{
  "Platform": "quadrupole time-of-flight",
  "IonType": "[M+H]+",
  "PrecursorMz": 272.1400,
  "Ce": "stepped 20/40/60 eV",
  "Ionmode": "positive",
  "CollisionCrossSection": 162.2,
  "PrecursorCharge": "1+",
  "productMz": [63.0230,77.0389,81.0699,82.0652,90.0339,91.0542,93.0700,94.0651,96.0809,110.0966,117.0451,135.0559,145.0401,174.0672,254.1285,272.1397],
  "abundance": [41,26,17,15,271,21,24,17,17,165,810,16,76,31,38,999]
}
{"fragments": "254.1285 C15H16N3O+; 174.0672 C9H8N3O+; 145.0401 C8H5N2O+; 117.0451 C7H5N2+; 110.0966 C7H12N+; 90.0339 C6H4N+; 63.0230 C5H3+", "neutral_losses": "H2O (water) to 254.1285", "formula": "C15H17N3O2", "groups": "amide, nitrile, pyridine, piperidine", "smiles": "Cc1nc(C(=O)N2CCCC3COCC32)ccc1C#N"}
